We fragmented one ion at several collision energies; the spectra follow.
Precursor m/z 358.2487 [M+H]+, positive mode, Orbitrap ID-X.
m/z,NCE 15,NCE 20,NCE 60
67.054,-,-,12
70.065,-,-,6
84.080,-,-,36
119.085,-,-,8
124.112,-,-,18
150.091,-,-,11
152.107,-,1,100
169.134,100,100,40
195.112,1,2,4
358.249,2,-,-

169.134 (C9H17N2O+) rules the low-energy spectrum, and 152.107 (C9H14NO+) rules the high-energy one.
Q: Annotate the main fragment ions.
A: 169.134 C9H17N2O+, 152.107 C9H14NO+, 150.091 C9H12NO+, 124.112 C8H14N+, 84.080 C5H10N+, 67.054 C5H7+
Q: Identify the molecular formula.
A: C21H31N3O2
Q: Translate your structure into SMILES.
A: O=C(NC(C)Cc1cc(C)cc(C)c1)N1CCCCC1C1CNC(=O)C1
Q: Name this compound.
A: N-[1-(3,5-dimethylphenyl)propan-2-yl]-2-(5-oxopyrrolidin-3-yl)piperidine-1-carboxamide
